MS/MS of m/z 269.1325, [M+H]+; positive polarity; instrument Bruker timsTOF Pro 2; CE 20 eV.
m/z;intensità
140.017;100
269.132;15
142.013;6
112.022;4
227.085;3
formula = C13H20N2O2S
rdbe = 5
smiles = CC(C)OC1CC(NC(=O)CCc2cscn2)C1
